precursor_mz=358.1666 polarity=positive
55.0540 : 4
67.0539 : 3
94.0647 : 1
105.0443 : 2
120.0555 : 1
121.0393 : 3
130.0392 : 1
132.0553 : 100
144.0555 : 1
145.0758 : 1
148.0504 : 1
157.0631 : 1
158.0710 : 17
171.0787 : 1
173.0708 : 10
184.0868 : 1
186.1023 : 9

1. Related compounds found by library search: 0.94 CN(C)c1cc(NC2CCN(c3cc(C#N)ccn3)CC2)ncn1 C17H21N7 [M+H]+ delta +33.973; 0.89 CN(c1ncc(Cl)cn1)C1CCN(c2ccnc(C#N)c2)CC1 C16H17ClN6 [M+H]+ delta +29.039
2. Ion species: [M+H]+
3. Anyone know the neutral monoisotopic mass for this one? 357.1590
4. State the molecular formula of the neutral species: C21H19N5O
5. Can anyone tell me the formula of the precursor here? C21H20N5O+
6. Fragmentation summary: 186.1023 C11H12N3+, 173.0708 C10H9N2O+, 158.0710 C9H8N3+, 132.0553 C7H6N3+, 55.0540 C4H7+
7. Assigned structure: N#Cc1ccnc(N2CCC(n3nc(-c4ccccc4)ccc3=O)CC2)c1
8. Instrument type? Orbitrap ID-X
9. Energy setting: NCE 60%
